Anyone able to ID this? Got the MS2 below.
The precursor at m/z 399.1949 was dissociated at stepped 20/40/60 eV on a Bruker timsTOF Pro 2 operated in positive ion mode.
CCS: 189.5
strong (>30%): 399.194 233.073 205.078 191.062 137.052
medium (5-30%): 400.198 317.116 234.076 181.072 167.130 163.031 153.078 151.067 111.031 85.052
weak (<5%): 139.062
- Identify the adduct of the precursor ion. [M+H]+
- State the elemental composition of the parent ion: C20H24FN6O2+
- Composition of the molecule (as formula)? C20H23FN6O2
- What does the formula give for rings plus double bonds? 12
- Substructures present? amide; benzene ring; aryl fluoride
- Structural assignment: C1CCCCC1n1cnc(NC(=O)CCCc2nc(-c3ccc(F)cc3)no2)n1
